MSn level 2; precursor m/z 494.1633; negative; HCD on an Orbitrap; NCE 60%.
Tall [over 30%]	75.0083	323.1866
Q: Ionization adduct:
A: [M+Cl]-
Q: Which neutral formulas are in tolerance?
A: C22H29N5O4S (-0.3 ppm), C14H33N7O6S2 (+1.1 ppm), C21H27FN7O2P (-1.9 ppm); 92 CHNOPSFCl formulas within 5 ppm
Q: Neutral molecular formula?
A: C22H29N5O4S
Q: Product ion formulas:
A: 323.1866 C19H23N4O-
Q: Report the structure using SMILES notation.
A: CCNC(=O)Nc1ccc(-c2nc(N3CCOCC3C)c3c(n2)C(C)(C)S(=O)(=O)C3)cc1
